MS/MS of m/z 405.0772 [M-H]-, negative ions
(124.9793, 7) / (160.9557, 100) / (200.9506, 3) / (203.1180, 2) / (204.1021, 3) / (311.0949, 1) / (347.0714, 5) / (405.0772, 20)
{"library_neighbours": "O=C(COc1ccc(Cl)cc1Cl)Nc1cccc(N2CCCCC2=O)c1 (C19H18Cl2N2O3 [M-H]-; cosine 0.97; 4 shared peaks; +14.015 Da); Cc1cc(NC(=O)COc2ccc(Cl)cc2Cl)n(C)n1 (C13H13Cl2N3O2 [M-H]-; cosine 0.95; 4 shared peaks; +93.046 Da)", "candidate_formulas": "C19H19F5S2 (-0.9 ppm), C20H20Cl2N2O3 (-1.5 ppm), C18H18N2O7S (+2.5 ppm), C21H15ClF4N2 (-3.7 ppm), C16H20FO9P (+3.9 ppm); 114 CHNOPSFCl formulas within 5 ppm", "formula": "C20H20Cl2N2O3", "smiles": "O=C(COc1ccc(Cl)cc1Cl)Nc1ccc(C(=O)N2CCCCC2)cc1", "name": "2-(2,4-dichlorophenoxy)-N-[4-(1-piperidinylcarbonyl)phenyl]acetamide", "instrument": "Orbitrap ID-X", "collision_energy": "stepped or merged NCE 20/30/60"}
